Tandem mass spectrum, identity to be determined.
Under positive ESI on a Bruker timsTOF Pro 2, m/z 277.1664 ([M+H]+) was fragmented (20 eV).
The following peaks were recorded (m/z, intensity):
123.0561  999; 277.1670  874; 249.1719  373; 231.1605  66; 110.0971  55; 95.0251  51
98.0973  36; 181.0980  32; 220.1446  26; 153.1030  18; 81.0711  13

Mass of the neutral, [M+H]+ basis: 277.1664 - 1.0073 = 276.1591 Da
At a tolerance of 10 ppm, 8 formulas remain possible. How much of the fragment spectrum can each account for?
C14H20N4O2 +1.8 ppm, 100%
C11H21FN4O3 -2.3 ppm, 38%
C12H25N2O3P -4.2 ppm, 30%
C9H21ClN8 +4.9 ppm, 73%
Only C14H20N4O2 explains m/z 249.1719, assigning it to C13H21N4O+; C9H21ClN8 does not.
Fragment-based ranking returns C14H20N4O2; error = +1.8 ppm, RDBE = 7.
Working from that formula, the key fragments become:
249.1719 C13H21N4O+, loss of carbon monoxide (CO)
231.1605 C13H19N4+, loss of CH2O2
123.0561 C6H7N2O+, loss of C8H14N2O
110.0971 C7H12N+, loss of C7H9N3O2
95.0251 C4H3N2O+, loss of C10H18N2O
Cleaved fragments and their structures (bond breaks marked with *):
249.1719 *CN(C(=O)c1cnn(CC)c1)C1CCCCC1N*
123.0561 *C(=O)c1cnn(CC)c1
95.0251 *C(=O)c1cnn(*)c1
Conclusion: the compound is c1c(C(=O)N2CC(=O)NC3CCCCC32)cnn1CC, formula C14H20N4O2.
